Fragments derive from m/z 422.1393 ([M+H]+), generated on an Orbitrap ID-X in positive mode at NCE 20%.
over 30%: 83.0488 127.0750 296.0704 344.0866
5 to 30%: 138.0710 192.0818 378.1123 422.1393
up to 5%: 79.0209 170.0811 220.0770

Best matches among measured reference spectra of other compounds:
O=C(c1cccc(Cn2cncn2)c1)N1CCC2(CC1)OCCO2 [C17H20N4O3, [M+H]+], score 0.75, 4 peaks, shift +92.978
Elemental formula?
C19H23N3O6S
Identify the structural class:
Organoheterocyclic compounds > Azaspirodecane derivatives
Top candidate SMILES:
Cc1ccc(S(=O)(=O)CCc2noc(C(=O)N3CCC4(CC3)OCCO4)n2)cc1
Exam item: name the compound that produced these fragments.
8-{3-[2-(4-METHYLBENZENESULFONYL)ETHYL]-1,2,4-OXADIAZOLE-5-CARBONYL}-1,4-DIOXA-8-AZASPIRO[4.5]DECANE
